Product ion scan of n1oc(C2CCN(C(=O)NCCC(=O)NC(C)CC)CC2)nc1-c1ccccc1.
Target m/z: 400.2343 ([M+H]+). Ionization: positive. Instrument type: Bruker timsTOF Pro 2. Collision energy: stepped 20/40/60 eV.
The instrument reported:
Intense, >30%: m/z 230.1298 171.1139 327.1460 400.2352 145.0406
Moderate, 5-30%: m/z 256.1089 112.0765 115.0510 84.0815
Faint, <5%: m/z 228.1141 98.0241 110.0607 77.0393 94.0659
Collision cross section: 196.1
